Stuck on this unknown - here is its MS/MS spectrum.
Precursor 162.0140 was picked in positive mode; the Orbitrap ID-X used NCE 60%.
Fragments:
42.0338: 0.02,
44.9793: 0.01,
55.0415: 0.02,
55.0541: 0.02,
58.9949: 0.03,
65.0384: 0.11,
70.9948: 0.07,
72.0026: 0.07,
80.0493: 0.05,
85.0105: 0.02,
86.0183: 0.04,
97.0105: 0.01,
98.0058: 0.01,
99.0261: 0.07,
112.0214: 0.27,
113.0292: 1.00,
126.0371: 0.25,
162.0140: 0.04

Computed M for [M+H]+: 162.0140 - 1.0073 = 161.0067
Candidate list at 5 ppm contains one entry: C6H8ClNS (+0.8 ppm, RDBE 3).
Can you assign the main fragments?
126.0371 C6H8NS+, loss of hydrogen chloride (ClH)
113.0292 C5H7NS+, loss of CH2Cl
112.0214 C5H6NS+, loss of CH3Cl
Bond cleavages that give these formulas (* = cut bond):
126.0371 *CCc1scnc1C
113.0292 *Cc1scnc1C
112.0214 *Cc1scnc1C
Our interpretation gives Clomethiazole (C6H8ClNS): Cc1ncsc1CCCl
